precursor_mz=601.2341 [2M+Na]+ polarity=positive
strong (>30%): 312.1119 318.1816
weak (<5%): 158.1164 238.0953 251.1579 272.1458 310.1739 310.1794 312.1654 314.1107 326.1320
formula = C15H16FN3O2
precursor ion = C30H32F2N6NaO4+
fragments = 312.1119 C15H16FN3NaO2+
smiles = NC(=O)C1CCN(C(=O)c2cc3c(F)cccc3[nH]2)CC1
name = 1-(4-fluoro-1H-indole-2-carbonyl)piperidine-4-carboxamide
instrument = Bruker timsTOF Pro 2
collision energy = stepped 20/40/60 eV
ccs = 281.5
